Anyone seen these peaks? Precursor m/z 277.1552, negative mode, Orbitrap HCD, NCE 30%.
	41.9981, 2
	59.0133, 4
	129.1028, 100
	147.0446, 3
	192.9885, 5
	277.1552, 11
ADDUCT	[M-H]-
FORMULA	C15H22N2O3
DIAGNOSTIC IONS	59.0133 = acetate or sugar cross-ring ion
SMILES	CCC(N)(CC)C(=O)NC(CC(=O)O)c1ccccc1
